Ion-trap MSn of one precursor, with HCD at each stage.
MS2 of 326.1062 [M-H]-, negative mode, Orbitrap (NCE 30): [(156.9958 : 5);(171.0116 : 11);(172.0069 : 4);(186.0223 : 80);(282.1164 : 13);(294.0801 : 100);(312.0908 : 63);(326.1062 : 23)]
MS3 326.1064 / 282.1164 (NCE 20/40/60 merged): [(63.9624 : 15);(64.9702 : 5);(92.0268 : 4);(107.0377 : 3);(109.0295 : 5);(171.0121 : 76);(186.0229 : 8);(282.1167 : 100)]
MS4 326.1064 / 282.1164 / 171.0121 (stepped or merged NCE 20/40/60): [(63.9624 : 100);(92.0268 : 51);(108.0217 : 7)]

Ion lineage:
C15H20NO5S-, minus CO2 gives C14H20NO3S-, minus C7H13N gives C7H7O3S-
Formula	C15H21NO5S
Smiles	c1cc(OC)cc(S(=O)(=O)N2CCC(CCC(=O)O)CC2)c1
